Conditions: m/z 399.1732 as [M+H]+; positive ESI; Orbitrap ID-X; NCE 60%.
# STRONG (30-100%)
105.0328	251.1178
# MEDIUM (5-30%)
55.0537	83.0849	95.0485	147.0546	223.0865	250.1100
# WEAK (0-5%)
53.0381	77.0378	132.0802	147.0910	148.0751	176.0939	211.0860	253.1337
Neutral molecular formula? C22H26N2O3S
Translate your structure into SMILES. O=S(=O)(Nc1ccc2c(c1)N(C(=O)c1ccccc1)CCC2)C1CCCCC1
